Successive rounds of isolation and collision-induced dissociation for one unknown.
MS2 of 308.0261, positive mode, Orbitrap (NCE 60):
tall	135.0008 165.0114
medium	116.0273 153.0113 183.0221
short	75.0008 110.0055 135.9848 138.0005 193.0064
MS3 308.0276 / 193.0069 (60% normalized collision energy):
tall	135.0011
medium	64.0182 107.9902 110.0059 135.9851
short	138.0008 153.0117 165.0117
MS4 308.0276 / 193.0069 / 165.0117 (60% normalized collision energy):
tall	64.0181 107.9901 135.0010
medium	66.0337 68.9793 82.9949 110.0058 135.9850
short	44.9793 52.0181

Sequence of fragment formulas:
C11H10N5O2S2+, minus C3H5N3S gives C8H5N2O2S+, minus CO gives C7H5N2OS+
adduct: [M+H]+
formula: C11H9N5O2S2
smiles: Cc1nnc(NC(=O)Cn2cnc3sccc3c2=O)s1
